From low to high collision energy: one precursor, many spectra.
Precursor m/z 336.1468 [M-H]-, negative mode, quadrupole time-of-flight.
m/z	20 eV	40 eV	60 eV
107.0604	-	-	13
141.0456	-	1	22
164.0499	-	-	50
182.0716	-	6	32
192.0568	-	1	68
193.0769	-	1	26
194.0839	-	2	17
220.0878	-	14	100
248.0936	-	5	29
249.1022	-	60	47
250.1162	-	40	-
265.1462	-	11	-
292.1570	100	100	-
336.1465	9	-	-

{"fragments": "292.1570 C17H18N5-, 248.0936 C14H10N5-, 192.0568 C12H6N3-, 182.0716 C11H8N3-, 141.0456 C9H5N2-, 107.0604 C6H7N2-", "formula": "C18H19N5O2", "smiles": "CC(C)n1ncc2c(C(=O)O)cc(C=Cc3cc4n(n3)CCC4)nc21"}
